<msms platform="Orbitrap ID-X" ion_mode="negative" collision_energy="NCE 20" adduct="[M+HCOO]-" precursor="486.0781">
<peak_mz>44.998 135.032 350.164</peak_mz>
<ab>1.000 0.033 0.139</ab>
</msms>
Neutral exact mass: 441.0800
So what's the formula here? C20H20BrN5O2
Assigned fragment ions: 350.164 C19H20N5O2-
Key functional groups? amide, benzene ring, aryl bromide
Predicted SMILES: O=C(c1noc2c1CCCC2)N1CCn2c(Cc3cccc(Br)c3)nnc2C1
